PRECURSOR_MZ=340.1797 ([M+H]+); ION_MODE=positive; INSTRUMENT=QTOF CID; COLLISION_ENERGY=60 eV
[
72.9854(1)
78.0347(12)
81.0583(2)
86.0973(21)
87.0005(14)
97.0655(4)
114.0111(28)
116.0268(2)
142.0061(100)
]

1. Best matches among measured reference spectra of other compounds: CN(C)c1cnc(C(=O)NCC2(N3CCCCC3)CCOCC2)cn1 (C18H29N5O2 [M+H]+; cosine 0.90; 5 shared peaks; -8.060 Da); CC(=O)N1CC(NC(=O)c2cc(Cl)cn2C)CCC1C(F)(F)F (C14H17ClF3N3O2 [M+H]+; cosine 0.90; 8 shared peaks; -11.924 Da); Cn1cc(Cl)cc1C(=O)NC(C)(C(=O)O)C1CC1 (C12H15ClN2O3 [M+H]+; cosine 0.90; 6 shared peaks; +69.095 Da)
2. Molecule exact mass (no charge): 339.1714
3. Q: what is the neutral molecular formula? C17H26ClN3O2
4. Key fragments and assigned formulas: 142.0061 C6H5ClNO+; 114.0111 C5H5ClN+; 97.0655 C6H9O+; 86.0973 C5H12N+; 78.0347 C5H4N+
5. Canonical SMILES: Cn1cc(Cl)cc1C(=O)NCC1(N2CCCCC2)CCOCC1
